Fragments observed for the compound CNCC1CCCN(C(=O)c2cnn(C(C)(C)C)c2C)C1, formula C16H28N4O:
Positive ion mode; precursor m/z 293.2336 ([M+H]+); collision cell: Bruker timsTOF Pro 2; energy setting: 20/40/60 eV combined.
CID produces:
dominant [>30%]: 109.0409 / 293.2344 | intermediate [5-30%]: 237.1718 / 165.1028 | minor [<5%]: 262.1920 / 206.1296 / 129.1394 / 155.1187
